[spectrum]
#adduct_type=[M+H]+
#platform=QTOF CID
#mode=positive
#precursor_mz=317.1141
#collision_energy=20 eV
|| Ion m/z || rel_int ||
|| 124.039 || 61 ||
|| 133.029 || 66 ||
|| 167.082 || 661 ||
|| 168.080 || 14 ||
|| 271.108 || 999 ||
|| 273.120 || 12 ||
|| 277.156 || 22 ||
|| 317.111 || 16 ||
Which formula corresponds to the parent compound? C16H16N2O5. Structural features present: carboxylic acid, amide, benzene ring. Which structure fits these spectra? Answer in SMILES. c1ccc2c(c1)OCCN(C(=O)c1onc(C)c1C)C2C(=O)O. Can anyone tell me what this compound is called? 4-(3,4-dimethyl-1,2-oxazole-5-carbonyl)-2,3,4,5-tetrahydro-1,4-benzoxazepine-5-carboxylic acid.
